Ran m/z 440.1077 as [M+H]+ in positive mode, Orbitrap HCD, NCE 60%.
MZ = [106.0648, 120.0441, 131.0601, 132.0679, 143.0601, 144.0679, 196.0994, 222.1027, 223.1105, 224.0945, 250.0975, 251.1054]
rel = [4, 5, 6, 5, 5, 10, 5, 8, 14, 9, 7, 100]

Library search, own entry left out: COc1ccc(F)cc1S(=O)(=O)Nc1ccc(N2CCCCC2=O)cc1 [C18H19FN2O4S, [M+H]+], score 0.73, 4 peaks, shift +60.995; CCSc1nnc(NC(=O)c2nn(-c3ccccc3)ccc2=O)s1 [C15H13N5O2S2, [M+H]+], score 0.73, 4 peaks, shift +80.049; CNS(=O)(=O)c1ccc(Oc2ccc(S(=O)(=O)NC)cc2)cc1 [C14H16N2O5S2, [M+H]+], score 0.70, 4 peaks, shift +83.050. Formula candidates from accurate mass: C16H26ClN3O5S2 (+0.4 ppm), C22H18FN3O4S (+0.5 ppm), C22H21N3O3S2 (-4.6 ppm); 134 CHNOPSFCl formulas within 5 ppm. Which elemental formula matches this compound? C22H18FN3O4S. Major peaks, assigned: 250.0975 C15H12N3O+; 222.1027 C14H12N3+; 143.0601 C9H7N2+; 132.0679 C8H8N2+; 131.0601 C8H7N2+. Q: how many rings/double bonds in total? 15. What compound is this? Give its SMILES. c1cccc2c(=O)n(-c3ccc(NS(=O)(=O)c4ccc(OC)c(F)c4)cc3)c(C)nc12.
